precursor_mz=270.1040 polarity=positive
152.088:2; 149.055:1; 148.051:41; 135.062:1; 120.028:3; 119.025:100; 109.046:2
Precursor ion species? [M+H]+. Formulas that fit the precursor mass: C9H20ClN3O2S (+0.9 ppm), C15H12FN3O (+1.1 ppm), C10H12F5N3 (+5.9 ppm), C9H17ClFN3O3 (+9.2 ppm), C10H18F2NO3P (-9.3 ppm); 22 CHNOPSFCl formulas within 10 ppm. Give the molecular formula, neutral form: C15H12FN3O. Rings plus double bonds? 11. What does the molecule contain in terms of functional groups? amide; nitrile; benzene ring; aryl fluoride. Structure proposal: N#Cc1cc(C(=O)N2CCC2c2ccccc2F)c[nH]1. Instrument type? Bruker timsTOF Pro 2. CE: 20 eV. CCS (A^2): 161.0.
